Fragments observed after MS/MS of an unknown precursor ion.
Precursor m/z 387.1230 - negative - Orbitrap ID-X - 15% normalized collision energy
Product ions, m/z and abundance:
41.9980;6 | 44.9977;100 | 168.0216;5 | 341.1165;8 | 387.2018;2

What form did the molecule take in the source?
[M+HCOO]-
Calculated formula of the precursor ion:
C19H20ClN4O3-
What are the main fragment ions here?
341.1165 C18H18ClN4O-, 168.0216 C8H7ClNO-, 41.9980 CNO-
Which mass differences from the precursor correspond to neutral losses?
CH2O2 (formic acid from the adduct) to 341.1165
What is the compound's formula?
C18H19ClN4O
Please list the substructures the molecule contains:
amide, benzene ring, pyridine, imidazole, aryl chloride
In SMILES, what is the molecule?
CCn1c(CCNC(=O)Cc2ccc(Cl)cc2)nc2cccnc21
What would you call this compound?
2-(4-CHLOROPHENYL)-N-(2-{3-ETHYL-3H-IMIDAZO[4,5-B]PYRIDIN-2-YL}ETHYL)ACETAMIDE
